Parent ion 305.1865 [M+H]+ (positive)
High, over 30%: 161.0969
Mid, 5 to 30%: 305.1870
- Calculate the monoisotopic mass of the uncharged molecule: 304.1787
- Best-fit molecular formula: C17H24N2O3
- Annotated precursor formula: C17H25N2O3+
- Top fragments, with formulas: 161.0969 C11H13O+
- Name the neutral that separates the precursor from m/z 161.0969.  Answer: C6H12N2O2
- Does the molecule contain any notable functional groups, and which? amide; tertiary amine; benzene ring; morpholine
- What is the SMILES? CC1OCCN(Cc2cccc3c2OC(C)(C)C3)C1C(N)=O
- Which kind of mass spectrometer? Bruker timsTOF Pro 2
- CE: 20 eV
- Collision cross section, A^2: 168.6
